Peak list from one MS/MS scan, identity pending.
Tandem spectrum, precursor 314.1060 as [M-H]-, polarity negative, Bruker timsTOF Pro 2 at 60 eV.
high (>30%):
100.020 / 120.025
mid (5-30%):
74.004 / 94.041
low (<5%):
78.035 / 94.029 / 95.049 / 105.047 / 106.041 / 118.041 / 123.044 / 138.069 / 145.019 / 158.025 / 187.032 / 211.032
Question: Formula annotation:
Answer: C15H14FN5O2
Question: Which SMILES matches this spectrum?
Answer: COC1CN(C(=O)c2ccc(F)c(C#N)c2)CC1c1c[nH]nn1
